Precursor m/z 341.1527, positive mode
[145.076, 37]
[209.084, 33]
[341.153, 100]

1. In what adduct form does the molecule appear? [M+H]+
2. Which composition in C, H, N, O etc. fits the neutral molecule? C19H21ClN4
3. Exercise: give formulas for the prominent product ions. 209.084 C11H14ClN2+, 145.076 C9H9N2+
4. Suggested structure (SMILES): Cn1c(CN2CCN(c3cccc(Cl)c3)CC2)nc2ccccc21
5. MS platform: Orbitrap ID-X
6. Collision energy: 20% (normalized)
